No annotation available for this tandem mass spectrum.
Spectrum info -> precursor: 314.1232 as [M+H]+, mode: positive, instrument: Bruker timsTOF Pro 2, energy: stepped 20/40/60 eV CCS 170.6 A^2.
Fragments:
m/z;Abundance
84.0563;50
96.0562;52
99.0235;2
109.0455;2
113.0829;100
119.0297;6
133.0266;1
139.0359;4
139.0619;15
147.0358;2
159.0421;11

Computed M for [M+H]+: 314.1232 - 1.0073 = 313.1159
Tolerance 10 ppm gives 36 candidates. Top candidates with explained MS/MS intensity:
C9H16N9O2P -1.7 ppm, 99%
C13H14F3N5O +2.8 ppm, 100%
C12H16FN5O4 -8.7 ppm, 100%
Fragment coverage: C13H14F3N5O equals C12H16FN5O4. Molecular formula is C13H14F3N5O (+2.8 ppm, RDBE 8).
Can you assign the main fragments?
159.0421 C8H6F3+, loss of C5H9N5O
139.0619 C5H7N4O+, loss of C8H8F3N
139.0359 C8H5F2+, loss of C5H10FN5O
119.0297 C8H4F+, loss of C5H11F2N5O
113.0829 C4H9N4+, loss of C9H6F3NO
84.0563 C3H6N3+, loss of C10H9F3N2O
Confirmed: c1c(C(C)NC(=O)NCc2ncnn2C)cc(F)c(F)c1F (C13H14F3N5O).
